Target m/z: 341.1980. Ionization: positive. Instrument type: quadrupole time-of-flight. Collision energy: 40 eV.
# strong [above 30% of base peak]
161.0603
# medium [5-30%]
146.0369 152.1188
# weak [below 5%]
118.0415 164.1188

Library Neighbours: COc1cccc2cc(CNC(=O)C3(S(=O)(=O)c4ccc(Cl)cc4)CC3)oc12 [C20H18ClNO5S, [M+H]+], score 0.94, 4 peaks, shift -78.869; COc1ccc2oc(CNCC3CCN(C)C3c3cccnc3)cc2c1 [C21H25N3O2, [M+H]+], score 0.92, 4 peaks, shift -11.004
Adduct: [M+H]+
Candidate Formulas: C14H27F3N4S (-0.4 ppm), C19H24N4O2 (+2.3 ppm), C18H28O6 (+6.3 ppm), C17H23F3N4 (+9.5 ppm); 37 CHNOPSFCl formulas within 10 ppm
Formula: C19H24N4O2
Fragments: 161.0603 C10H9O2+, 152.1188 C8H14N3+, 118.0415 C6H4N3+
Name: [(7-methoxy-1-benzofuran-2-yl)methyl](2-{5H,6H,7H,8H,9H-[1,2,4]triazolo[4,3-a]azepin-3-yl}ethyl)amine
Smiles: n1nc2n(c1CCNCc1cc3cccc(OC)c3o1)CCCCC2
